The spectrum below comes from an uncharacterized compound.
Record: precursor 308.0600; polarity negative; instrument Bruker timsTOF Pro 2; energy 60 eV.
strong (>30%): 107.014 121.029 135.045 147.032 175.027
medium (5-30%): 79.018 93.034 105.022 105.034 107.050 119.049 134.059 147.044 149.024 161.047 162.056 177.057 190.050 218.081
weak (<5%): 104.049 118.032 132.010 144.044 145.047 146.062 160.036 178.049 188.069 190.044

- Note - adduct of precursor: [M-H]-
- Formula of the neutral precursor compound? C14H15NO5S
- Translate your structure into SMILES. O=C(NC1(C(=O)O)CCSC1)c1ccc2c(c1)OCCO2
